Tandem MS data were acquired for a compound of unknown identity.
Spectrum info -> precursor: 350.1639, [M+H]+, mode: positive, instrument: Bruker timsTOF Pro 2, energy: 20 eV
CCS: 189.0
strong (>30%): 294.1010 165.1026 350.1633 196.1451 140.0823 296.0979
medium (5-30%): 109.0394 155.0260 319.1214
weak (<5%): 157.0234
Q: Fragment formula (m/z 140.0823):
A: C6H10N3O+
Q: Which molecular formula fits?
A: C18H24ClN3O2
Q: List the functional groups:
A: amide; alcohol; benzene ring; pyrazole; aryl chloride
Q: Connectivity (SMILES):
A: Cc1nn(C(C)(C)C)cc1C(=O)N(C)C(CO)c1ccc(Cl)cc1
Q: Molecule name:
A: 1-tert-butyl-N-[1-(4-chlorophenyl)-2-hydroxyethyl]-N,3-dimethyl-1H-pyrazole-4-carboxamide
